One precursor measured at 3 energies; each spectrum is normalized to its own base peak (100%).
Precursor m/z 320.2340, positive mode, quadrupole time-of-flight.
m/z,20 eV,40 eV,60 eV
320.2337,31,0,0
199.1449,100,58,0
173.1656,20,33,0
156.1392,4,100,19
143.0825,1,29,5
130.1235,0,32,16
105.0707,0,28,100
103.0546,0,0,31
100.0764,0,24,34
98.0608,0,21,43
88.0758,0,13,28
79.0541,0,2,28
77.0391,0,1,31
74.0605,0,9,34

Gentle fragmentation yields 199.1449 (C10H19N2O2+) as the main ion, while stronger fragmentation makes 105.0707 (C8H9+) the main ion.
Which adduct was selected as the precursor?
[M+H]+
For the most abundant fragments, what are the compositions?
199.1449 C10H19N2O2+, 173.1656 C9H21N2O+, 156.1392 C9H18NO+, 143.0825 C6H11N2O2+, 130.1235 C7H16NO+, 105.0707 C8H9+, 103.0546 C8H7+, 100.0764 C5H10NO+
Assigned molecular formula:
C18H29N3O2
Give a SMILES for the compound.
CC(C)CN1CCOC(CNC(=O)NCCc2ccccc2)C1
